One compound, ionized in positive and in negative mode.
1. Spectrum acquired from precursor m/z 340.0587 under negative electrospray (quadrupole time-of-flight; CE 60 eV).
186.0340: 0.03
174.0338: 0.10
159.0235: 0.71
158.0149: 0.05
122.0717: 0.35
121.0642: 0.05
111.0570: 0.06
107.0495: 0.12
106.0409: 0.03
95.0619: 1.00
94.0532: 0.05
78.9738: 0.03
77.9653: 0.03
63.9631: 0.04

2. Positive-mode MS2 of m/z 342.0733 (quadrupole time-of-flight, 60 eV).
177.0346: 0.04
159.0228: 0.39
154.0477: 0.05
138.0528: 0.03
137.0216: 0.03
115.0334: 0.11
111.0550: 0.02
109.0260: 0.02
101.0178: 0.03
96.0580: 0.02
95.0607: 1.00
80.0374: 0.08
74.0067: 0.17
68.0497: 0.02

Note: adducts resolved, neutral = 341.0660 from 340.0587 as [M-H]-; 341.0660 from 342.0733 as [M+H]+.
Formula	C11H14F3N3O4S
Fragments	from the [M-H]- precursor, 174.0338 C5H8N3O2S-, 159.0235 C5H7N2O2S-, 95.0619 C5H7N2-, 77.9653 NO2S-, 63.9631 O2S-
Smiles	Cc1nc(S(=O)(=O)N2CC(C(=O)O)C(C(F)(F)F)C2)cn1C
Name	(3S,4S)-1-[(1,2-dimethyl-1H-imidazol-4-yl)sulfonyl]-4-(trifluoromethyl)pyrrolidine-3-carboxylic acid
